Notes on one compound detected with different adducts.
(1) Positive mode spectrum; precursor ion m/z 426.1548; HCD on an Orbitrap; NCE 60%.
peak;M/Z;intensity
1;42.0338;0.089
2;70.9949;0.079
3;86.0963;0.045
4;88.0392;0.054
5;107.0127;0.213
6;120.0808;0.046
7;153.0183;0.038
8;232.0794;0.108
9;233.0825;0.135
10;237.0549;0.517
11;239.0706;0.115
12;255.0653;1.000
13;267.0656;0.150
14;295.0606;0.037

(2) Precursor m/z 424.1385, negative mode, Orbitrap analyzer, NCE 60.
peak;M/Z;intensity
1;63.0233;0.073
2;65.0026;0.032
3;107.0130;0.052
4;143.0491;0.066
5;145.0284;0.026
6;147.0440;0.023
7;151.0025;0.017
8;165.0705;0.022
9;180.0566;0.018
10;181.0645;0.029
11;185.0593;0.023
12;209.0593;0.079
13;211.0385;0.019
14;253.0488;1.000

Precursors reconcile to 425.1475 from 426.1548 as [M+H]+, 425.1458 from 424.1385 as [M-H]-.
Chemical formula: C23H23NO7. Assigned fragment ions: from the [M-H]- precursor, 253.0488 C15H9O4-; 209.0593 C14H9O2-; 63.0233 C5H3-. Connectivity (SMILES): c12c(O)cc(OCC(=O)NC(CC(C)C)C(=O)O)cc1oc(-c1ccccc1)cc2=O.
